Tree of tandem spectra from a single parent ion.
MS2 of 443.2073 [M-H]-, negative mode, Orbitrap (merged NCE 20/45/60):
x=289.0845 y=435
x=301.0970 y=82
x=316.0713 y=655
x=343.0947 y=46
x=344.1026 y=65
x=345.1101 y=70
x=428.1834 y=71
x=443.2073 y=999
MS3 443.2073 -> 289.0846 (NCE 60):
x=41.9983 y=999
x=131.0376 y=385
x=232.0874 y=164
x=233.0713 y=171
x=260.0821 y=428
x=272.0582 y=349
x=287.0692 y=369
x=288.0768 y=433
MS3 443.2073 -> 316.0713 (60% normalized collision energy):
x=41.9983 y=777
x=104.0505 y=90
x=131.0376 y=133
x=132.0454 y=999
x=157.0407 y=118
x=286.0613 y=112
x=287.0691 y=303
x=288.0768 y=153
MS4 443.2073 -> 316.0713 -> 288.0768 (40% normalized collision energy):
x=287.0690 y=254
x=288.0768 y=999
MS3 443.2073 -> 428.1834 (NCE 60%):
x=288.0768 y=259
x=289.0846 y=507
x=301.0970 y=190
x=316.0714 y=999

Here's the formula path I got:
C26H27N4O3- -(C9H16NO)-> C17H11N3O2-
C26H27N4O3- -(C8H17N)-> C18H10N3O3- -(CO)-> C17H10N3O2-
C26H27N4O3- -(CH3)-> C25H24N4O3-
1. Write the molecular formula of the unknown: C26H28N4O3
2. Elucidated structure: COc1ccc2[nH]cc(C=C3C(=O)Nc4ccc(NC(=O)CCN5CCCCC5)cc43)c2c1
